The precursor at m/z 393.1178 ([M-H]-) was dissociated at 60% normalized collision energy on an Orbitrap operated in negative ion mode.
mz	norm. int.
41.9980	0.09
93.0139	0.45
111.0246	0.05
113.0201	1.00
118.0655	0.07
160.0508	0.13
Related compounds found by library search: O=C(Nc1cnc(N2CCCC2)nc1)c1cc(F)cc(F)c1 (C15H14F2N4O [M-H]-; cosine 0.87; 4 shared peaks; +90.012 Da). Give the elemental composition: C21H16F2N4O2. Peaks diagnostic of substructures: 41.9980 = cyanate. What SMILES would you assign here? O=C(Nc1ccc(N2CCN(c3ccccc3)C2=O)nc1)c1cc(F)cc(F)c1. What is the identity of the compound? 3,5-DIFLUORO-N-[6-(2-OXO-3-PHENYLIMIDAZOLIDIN-1-YL)PYRIDIN-3-YL]BENZAMIDE.
